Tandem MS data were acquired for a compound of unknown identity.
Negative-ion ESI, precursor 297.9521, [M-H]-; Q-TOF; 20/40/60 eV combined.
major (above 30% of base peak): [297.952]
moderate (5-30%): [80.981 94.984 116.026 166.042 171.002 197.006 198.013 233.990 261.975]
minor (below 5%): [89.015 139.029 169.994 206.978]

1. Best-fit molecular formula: C10H6ClN3O2S2
2. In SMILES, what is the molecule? N#Cc1ccnc(NS(=O)(=O)c2ccc(Cl)s2)c1
